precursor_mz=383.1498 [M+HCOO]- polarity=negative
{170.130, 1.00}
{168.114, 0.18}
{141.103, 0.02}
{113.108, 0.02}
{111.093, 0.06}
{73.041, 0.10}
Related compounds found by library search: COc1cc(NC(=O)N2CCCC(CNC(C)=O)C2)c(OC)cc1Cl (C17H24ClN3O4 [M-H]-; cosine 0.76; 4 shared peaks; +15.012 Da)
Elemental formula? C16H23ClN4O2
Write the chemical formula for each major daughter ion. 170.130 C8H16N3O-; 168.114 C8H14N3O-; 73.041 C2H5N2O-
Inferred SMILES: O=C(CNC(=O)NCc1ccc(Cl)cc1)NCC1CCNCC1
Instrument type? Bruker timsTOF Pro 2
Collision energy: 60 eV
CCS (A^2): 191.3
